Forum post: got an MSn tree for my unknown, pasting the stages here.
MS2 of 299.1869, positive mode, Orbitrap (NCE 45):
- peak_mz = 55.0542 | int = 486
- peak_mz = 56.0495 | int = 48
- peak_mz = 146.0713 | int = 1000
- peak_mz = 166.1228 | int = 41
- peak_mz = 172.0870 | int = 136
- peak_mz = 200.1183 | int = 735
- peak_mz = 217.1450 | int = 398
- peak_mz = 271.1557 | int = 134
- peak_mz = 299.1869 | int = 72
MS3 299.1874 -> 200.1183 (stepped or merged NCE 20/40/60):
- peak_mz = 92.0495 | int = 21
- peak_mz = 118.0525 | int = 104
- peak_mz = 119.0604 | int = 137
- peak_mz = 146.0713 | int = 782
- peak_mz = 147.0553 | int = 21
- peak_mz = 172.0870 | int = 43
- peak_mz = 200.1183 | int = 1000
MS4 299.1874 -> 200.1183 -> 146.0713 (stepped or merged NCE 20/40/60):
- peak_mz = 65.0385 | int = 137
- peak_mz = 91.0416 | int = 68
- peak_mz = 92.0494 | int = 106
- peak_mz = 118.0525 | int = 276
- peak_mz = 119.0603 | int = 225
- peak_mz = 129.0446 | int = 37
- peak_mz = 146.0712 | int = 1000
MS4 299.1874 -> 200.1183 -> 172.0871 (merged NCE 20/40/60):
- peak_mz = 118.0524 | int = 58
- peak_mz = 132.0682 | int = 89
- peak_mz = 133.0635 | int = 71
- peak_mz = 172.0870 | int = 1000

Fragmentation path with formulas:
C17H23N4O+ -(C5H9NO)-> C12H14N3+ -(C4H6)-> C8H8N3+
C17H23N4O+ -(C5H9NO)-> C12H14N3+ -(C2H4)-> C10H10N3+
Question: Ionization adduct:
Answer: [M+H]+
Question: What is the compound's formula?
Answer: C17H22N4O
Question: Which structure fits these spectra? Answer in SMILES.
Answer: O=C(NC1CCN(c2nc3ccccc3[nH]2)CC1)C1CCC1
